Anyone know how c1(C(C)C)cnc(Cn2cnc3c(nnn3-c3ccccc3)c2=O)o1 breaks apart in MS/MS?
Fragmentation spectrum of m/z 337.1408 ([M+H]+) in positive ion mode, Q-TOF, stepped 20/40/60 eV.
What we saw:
High [> 30 %] | 124.076
Mid [5–30 %] | 82.066 / 337.142 / 96.082 / 94.066 / 81.058 / 80.051
Low [≤ 5 %] | 79.055 / 214.073 / 77.039
